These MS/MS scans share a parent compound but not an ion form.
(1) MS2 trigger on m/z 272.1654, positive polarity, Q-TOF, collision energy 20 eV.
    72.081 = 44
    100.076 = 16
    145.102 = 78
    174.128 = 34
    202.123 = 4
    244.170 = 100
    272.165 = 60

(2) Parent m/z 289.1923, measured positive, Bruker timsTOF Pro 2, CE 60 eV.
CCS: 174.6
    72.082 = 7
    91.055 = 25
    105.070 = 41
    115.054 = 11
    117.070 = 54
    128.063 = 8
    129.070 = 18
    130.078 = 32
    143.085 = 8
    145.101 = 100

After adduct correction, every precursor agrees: 288.1847 from 272.1654 as [M+H-NH3]+; 288.1850 from 289.1923 as [M+H]+.
{"formula": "C17H24N2O2", "fragments": "from the [M+H]+ precursor, 145.101 C11H13+, 130.078 C10H10+, 117.070 C9H9+, 105.070 C8H9+, 91.055 C7H7+", "smiles": "CC(C)(CNC(=O)Cc1ccc2c(c1)CCCC2)C(N)=O", "name": "2,2-dimethyl-3-[2-(5,6,7,8-tetrahydronaphthalen-2-yl)acetamido]propanamide"}
